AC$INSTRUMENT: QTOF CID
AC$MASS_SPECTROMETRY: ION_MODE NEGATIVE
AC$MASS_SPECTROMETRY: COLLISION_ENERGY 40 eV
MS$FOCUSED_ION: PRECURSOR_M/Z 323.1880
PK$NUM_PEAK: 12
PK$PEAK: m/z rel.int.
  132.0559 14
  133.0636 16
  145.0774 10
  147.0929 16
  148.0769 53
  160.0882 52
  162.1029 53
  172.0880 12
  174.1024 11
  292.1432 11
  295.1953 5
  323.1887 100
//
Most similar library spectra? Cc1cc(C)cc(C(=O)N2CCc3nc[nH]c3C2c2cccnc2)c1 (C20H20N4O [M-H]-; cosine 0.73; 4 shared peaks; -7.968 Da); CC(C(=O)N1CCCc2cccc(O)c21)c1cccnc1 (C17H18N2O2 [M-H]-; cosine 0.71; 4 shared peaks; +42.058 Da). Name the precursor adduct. [M-H]-. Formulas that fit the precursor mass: C19H24N4O (+0.8 ppm), C18H29ClN2O (-4.8 ppm), C13H26F2N4O3 (-6.2 ppm), C11H25FN6O4 (+9.7 ppm), C16H34ClO2P (-9.9 ppm); 25 CHNOPSFCl formulas within 10 ppm. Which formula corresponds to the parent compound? C19H24N4O. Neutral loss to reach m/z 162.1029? C10H11NO. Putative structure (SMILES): CN(C)C(=O)c1cccc(CNc2ncnc3c2CCCCC3)c1.
